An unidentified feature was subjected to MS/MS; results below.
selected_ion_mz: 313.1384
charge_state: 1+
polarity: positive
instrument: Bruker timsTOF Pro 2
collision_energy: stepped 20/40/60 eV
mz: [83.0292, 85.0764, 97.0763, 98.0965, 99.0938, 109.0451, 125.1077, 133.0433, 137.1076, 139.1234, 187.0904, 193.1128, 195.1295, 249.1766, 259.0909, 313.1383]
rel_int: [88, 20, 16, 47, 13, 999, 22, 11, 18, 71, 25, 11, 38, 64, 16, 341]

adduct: [M+H]+
fragments: 139.1234 C8H15N2+, 109.0451 C7H6F+, 98.0965 C6H12N+
diagnostic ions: 109.0451 = fluorobenzyl
formula: C15H21FN2O2S
rdbe: 6
smiles: O=S(=O)(Cc1ccccc1F)N1CCN(CC2CC2)CC1
